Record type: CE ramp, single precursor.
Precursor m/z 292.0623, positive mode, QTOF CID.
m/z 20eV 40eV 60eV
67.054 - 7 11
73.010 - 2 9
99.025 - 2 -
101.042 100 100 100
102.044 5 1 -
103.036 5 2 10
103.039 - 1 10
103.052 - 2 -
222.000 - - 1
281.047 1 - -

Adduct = [M+H]+
Fragments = 103.036 C5H5F2+; 101.042 C5H9S+; 67.054 C5H7+
Formula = C12H12F3NO2S
Smiles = Fc1cc(C(=O)NC2CCCSC2)c(F)c(O)c1F
Name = 2,4,5-trifluoro-3-hydroxy-N-(thian-3-yl)benzamide
